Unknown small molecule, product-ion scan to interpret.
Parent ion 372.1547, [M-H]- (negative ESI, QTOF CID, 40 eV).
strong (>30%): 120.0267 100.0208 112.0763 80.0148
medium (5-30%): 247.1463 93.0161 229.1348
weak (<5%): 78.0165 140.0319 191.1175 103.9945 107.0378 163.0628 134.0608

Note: [M-H]- assumed; M = 372.1547 + 1.0073 = 373.1620 Da.
Mass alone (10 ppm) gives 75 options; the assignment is C17H22F3N3O3, error +1.7 ppm, RDBE 7.
Explaining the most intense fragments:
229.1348 C14H17N2O-, loss of C3H4F3NO2
120.0267 C4H4F2NO-, loss of C13H17FN2O2
112.0763 C6H10NO-, loss of C11H11F3N2O2
100.0208 C4H3FNO-, loss of C13H18F2N2O2
93.0161 C3H3F2O-, loss of C14H18FN3O2
78.0165 C2H2F2N-, loss of C15H19FN2O3
We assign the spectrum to N'-[1-(2-methoxyphenyl)piperidin-4-yl]-N-(2,2,2-trifluoroethyl)propanediamide, formula C17H22F3N3O3, SMILES C(=O)(CC(=O)NCC(F)(F)F)NC1CCN(c2ccccc2OC)CC1.
